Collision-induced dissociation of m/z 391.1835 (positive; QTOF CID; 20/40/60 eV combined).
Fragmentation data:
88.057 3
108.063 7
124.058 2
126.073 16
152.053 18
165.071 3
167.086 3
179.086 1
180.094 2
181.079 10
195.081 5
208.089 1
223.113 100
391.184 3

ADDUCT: [M+H]+
FORMULA: C21H24F2N2O3
NAME: 3-(2,2-difluoroethyl)-3-(2-hydroxyethyl)-1-{[4-(2-methyl-2,3-dihydro-1-benzofuran-5-yl)phenyl]methyl}urea
SMILES: CC1Cc2cc(-c3ccc(CNC(=O)N(CCO)CC(F)F)cc3)ccc2O1
